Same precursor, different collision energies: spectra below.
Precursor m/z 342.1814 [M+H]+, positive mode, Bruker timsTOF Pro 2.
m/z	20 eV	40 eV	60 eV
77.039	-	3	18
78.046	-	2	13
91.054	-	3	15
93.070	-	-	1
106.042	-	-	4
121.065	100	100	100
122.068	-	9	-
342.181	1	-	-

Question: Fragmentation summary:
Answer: 121.065 C8H9O+, 91.054 C7H7+, 78.046 C6H6+, 77.039 C6H5+
Question: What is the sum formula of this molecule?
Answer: C19H23N3O3
Question: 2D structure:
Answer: COc1ccc(CN(C)CC(=O)Nc2ccc(NC(C)=O)cc2)cc1
Question: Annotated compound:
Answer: N-(4-acetamidophenyl)-2-{[(4-methoxyphenyl)methyl](methyl)amino}acetamide
